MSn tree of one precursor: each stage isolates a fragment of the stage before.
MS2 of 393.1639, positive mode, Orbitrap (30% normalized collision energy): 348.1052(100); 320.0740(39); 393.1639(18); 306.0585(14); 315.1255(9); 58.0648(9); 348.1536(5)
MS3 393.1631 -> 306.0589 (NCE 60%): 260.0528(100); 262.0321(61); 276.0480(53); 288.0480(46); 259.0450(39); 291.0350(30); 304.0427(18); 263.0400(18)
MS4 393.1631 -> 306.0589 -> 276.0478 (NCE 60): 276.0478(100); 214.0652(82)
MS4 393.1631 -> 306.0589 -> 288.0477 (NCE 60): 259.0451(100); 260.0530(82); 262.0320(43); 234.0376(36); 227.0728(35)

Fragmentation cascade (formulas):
C23H25N2O2S+ -(C5H13N)-> C18H12NO2S+ -(CH2O)-> C17H10NOS+
C23H25N2O2S+ -(C5H13N)-> C18H12NO2S+ -(H2O)-> C18H10NOS+
Question: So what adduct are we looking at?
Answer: [M+H]+
Question: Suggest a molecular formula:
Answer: C23H24N2O2S
Question: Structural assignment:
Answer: c1cc(-c2c(O)cc(C)c3[nH]c(=O)c4sccc4c23)ccc1C(C)CN(C)C
